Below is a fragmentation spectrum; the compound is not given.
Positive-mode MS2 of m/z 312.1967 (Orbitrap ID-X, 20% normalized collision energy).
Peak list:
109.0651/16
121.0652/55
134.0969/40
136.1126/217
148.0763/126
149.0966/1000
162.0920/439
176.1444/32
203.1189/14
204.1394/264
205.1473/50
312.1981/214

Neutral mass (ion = [M+H]+): 312.1967 - 1.0073 = 311.1894 Da.
How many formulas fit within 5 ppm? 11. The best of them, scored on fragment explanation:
C14H31Cl2N3 -0.3 ppm, 83%
C17H26FNO3 -0.8 ppm, 99%
C11H27FN5O2P +2.5 ppm, 16%
C20H25NO2 +2.9 ppm, 99%
C10H23F2N7O2 +4.2 ppm, 16%
Tie-break: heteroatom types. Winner C20H25NO2 (+2.9 ppm, RDBE 9); runner-up C17H26FNO3 needs more element kinds.
Subformula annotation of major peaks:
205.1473 C13H19NO+, loss of C7H7O
204.1394 C13H18NO+, loss of C7H8O
162.0920 C10H12NO+, loss of C10H14O
149.0966 C10H13O+, loss of C10H13NO
148.0763 C9H10NO+, loss of C11H16O
136.1126 C9H14N+, loss of C11H12O2
121.0652 C8H9O+, loss of C12H17NO
Fragment-to-structure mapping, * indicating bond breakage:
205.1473 *C(CC)C(=O)Nc1c(C)cc(C)cc1C
204.1394 *C(CC)C(=O)Nc1c(C)cc(C)cc1C
162.0920 *C(=O)Nc1c(C)cc(C)cc1C
149.0966 *C(CC)Oc1cccc(C)c1
Match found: C20H25NO2 / CCC(Oc1cccc(C)c1)C(=O)Nc1c(C)cc(C)cc1C
